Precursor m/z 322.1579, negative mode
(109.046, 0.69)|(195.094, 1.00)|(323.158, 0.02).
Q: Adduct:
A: [M-H]-
Q: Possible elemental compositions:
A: C18H26ClNO2 (-0.1 ppm), C16H22FN3O3 (+2.0 ppm), C12H21N9S (+3.4 ppm), C19H21N3O2 (+5.6 ppm), C13H23F6NO (-9.9 ppm); 29 CHNOPSFCl formulas within 10 ppm
Q: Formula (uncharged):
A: C16H22FN3O3
Q: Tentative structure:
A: O=C(Cc1ccc(F)cc1)NCCNC(=O)NCC1CCCO1
Q: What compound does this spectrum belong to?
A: 2-(4-fluorophenyl)-N-[2-({[(oxolan-2-yl)methyl]carbamoyl}amino)ethyl]acetamide
Q: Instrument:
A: Bruker timsTOF Pro 2
Q: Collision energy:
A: 20/40 eV combined
Q: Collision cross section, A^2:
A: 177.6
